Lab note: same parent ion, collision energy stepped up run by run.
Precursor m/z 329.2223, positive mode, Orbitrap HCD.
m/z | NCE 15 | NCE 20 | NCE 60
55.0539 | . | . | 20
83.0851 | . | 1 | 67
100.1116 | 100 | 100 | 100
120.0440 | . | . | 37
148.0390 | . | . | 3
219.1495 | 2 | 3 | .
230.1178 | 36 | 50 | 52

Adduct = [M+H]+
Fragments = 230.1178 C14H16NO2+; 120.0440 C7H6NO+; 100.1116 C6H14N+; 83.0851 C6H11+; 55.0539 C4H7+
Formula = C20H28N2O2
Smiles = CC1CCN(C(=O)c2ccccc2NC(=O)C2CCCCC2)CC1
